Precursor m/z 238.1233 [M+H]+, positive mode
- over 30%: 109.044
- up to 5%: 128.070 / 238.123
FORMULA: C13H16FNO2
RDBE: 6
SMILES: O=C(O)C1CCCCN1Cc1ccc(F)cc1
INSTRUMENT: Orbitrap ID-X
COLLISION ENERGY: NCE 30
